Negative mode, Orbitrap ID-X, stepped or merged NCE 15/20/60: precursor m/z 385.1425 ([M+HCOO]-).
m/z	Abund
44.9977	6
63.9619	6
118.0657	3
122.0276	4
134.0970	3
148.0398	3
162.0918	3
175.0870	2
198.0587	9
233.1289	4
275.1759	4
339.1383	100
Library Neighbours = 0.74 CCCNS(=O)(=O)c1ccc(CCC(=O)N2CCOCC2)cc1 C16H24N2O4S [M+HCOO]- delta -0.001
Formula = C16H24N2O4S
Smiles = CC(C)NS(=O)(=O)c1ccc(C(=O)N2CCC(C)C(O)C2)cc1
